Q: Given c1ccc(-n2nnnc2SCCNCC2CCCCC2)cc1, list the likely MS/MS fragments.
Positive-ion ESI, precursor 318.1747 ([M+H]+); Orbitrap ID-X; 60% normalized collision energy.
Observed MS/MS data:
44.0494 (999, C2H6N+), 126.1275 (589, C8H16N+), 55.0540 (530, C4H7+), 97.1009 (361, C7H13+), 76.0213 (129, C2H6NS+), 95.0853 (113, C7H11+), 140.1433 (67, C9H18N+), 69.0696 (59, C5H9+)
